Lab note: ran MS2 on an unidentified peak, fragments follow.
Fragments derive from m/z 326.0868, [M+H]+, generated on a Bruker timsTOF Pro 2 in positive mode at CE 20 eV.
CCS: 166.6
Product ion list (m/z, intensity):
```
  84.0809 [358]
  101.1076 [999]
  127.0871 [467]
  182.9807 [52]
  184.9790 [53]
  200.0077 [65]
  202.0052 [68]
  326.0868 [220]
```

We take [M+H]+, so the intact neutral weighs 326.0868 - 1.0073 = 325.0795 Da.
Elemental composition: C14H20BrN3O, +1.7 ppm, RDBE 6.
Assign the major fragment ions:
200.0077 C8H11BrN+, loss of C6H10N2O
182.9807 C8H8Br+, loss of C6H13N3O
127.0871 C6H11N2O+, loss of C8H10BrN
101.1076 C5H13N2+, loss of C9H8BrNO
84.0809 C5H10N+, loss of C9H11BrN2O; tetrahydropyridinium (piperidine type)
Record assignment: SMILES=c1(C(C)NC(=O)NC2CCNCC2)ccccc1Br; formula=C14H20BrN3O
